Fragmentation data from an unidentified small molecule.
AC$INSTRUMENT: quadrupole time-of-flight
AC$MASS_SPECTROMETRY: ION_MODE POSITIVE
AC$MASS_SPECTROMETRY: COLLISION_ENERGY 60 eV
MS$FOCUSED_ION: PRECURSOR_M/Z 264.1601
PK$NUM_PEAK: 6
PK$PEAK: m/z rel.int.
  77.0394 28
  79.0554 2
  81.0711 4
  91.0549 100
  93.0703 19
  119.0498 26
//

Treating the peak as [M+H]+ leaves a neutral of 264.1601 - 1.0073 = 263.1528 Da.
Of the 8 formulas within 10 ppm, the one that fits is C15H21NO3 (+2.6 ppm, RDBE 6).
Proposed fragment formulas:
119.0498 C8H7O+, loss of C7H15NO2
93.0703 C7H9+, loss of C8H13NO3
91.0549 C7H7+, loss of C8H15NO3
81.0711 C6H9+, loss of C9H13NO3
77.0394 C6H5+, loss of C9H17NO3; phenyl
Match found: C15H21NO3 / Cc1ccc(C(=O)NC2(CCO)CCOCC2)cc1
